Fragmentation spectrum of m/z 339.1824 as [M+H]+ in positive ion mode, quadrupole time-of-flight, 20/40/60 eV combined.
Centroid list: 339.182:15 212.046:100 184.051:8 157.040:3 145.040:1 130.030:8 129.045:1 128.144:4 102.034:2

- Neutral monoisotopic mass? 338.1743
- Which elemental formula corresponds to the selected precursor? C19H23N4O2+
- Fragment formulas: 212.046 C11H6N3O2+; 184.051 C10H6N3O+; 128.144 C8H18N+
- Formula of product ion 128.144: C8H18N+
- How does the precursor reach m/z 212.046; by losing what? C8H17N
- What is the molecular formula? C19H22N4O2
- How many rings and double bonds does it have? 11
- Which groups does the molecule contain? amide, benzene ring, pyrazole, pyrimidine
- Identify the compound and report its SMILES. c1cccc2c(=O)nc3c(C(=O)N4CC(C)CCCC4C)c[nH]n3c12
